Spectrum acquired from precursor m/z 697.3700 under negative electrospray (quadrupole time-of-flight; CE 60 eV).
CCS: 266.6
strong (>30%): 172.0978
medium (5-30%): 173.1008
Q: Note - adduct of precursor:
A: [2M-H]-
Q: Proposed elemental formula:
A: C19H27NO5
Q: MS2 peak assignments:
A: 172.0978 C8H14NO3-
Q: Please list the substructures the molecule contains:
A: carboxylic acid, amide, benzene ring
Q: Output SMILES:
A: CC(C)Oc1ccccc1CC(=O)N(CCC(=O)O)C1CCOCC1
